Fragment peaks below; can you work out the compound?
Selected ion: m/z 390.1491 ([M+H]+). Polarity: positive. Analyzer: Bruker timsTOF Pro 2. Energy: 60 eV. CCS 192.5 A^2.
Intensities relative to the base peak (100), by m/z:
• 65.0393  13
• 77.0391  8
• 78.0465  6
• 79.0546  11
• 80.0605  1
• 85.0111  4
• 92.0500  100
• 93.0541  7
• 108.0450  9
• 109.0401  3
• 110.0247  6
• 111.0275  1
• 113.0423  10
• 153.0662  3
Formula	C19H23N3O4S
Smiles	S1(=O)(=Nc2ccccc2)CCC2(CC1)CN(C(=O)c1nocc1C)CCO2
Name	4-(4-methyl-1,2-oxazole-3-carbonyl)-9-(phenylimino)-1-oxa-9lambda6-thia-4-azaspiro[5.5]undecan-9-one
